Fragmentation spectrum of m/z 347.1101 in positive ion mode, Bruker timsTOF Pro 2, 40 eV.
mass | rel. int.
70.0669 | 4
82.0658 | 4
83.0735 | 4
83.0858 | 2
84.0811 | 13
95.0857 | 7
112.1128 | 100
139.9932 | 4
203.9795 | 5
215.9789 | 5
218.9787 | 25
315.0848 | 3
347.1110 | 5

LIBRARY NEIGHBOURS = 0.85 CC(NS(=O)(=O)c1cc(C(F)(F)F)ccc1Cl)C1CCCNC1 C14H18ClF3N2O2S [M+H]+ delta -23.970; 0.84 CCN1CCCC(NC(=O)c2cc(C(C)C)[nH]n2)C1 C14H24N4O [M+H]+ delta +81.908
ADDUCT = [M+H]+
CANDIDATE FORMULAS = C10H10F4N10 (+0.6 ppm), C14H26Cl2FO2P (-0.9 ppm), C14H22N2O4S2 (+2.1 ppm), C11H15FN6O6 (-2.6 ppm), C19H17ClF2N2 (-5.8 ppm); 95 CHNOPSFCl formulas within 10 ppm
FORMULA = C14H22N2O4S2
FRAGMENTS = 218.9787 C7H7O4S2+; 215.9789 C7H6NO3S2+; 203.9795 C6H6NO3S2+; 112.1128 C7H14N+; 95.0857 C7H11+; 84.0811 C5H10N+; 83.0735 C5H9N+; 82.0658 C5H8N+
NAME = methyl 4-methyl-3-{[1-(piperidin-3-yl)ethyl]sulfamoyl}thiophene-2-carboxylate
SMILES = N1CCCC(C(C)NS(=O)(=O)c2c(C)csc2C(=O)OC)C1
